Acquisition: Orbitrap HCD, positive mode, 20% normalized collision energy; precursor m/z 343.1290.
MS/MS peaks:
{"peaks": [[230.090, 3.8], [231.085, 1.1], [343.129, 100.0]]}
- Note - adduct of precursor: [M+H]+
- Candidate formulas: C14H14F4N6 (+0.3 ppm), C17H24FO2PS (-0.4 ppm), C24H16F2 (-0.8 ppm), C10H22N4O7S (+2.3 ppm), C11H16ClFN10 (-4.3 ppm); 37 CHNOPSFCl formulas within 5 ppm
- Formula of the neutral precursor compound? C14H14F4N6
- Assign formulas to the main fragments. 230.090 C10H11F3N3+
- Common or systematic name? 2-[4-(5-fluoropyrimidin-4-yl)piperazin-1-yl]-4-methyl-6-(trifluoromethyl)pyrimidine
- Best-matching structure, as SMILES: Fc1cncnc1N1CCN(c2nc(C)cc(C(F)(F)F)n2)CC1
